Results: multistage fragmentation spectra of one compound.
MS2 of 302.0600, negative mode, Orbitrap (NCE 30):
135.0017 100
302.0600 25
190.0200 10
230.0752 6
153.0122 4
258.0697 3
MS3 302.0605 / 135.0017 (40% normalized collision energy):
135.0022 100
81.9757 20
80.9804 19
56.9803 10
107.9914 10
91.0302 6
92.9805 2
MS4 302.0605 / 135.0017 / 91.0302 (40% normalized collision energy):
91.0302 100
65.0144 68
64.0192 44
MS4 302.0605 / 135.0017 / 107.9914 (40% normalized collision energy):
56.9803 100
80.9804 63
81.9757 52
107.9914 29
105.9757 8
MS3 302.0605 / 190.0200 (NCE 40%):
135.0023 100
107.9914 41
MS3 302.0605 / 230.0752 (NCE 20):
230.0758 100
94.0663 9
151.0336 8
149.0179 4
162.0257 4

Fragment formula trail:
C14H12N3O3S-, minus C8H9NO3 gives C6H3N2S-, minus CS gives C5H3N2-
C14H12N3O3S-, minus C8H9NO3 gives C6H3N2S-, minus CHN gives C5H2NS-
C14H12N3O3S-, minus C5H6NO2 gives C9H6N2OS-
C14H12N3O3S-, minus C2O3 gives C12H12N3S-
Q: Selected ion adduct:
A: [M-H]-
Q: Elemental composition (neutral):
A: C14H13N3O3S
Q: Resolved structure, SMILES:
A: O=C(O)C1CC2CCC1N2C(=O)c1ncnc2ccsc12
